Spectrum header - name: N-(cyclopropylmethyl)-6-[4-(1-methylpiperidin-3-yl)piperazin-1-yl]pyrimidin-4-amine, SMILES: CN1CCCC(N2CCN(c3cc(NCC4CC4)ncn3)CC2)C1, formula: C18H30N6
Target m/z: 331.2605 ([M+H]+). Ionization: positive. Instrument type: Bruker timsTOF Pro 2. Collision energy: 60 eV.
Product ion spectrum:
strong (>30%): 70.0656 [C4H8N+] 98.0968 [C6H12N+]
medium (5-30%): 96.0808 [C6H10N+]
Collision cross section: 184.2
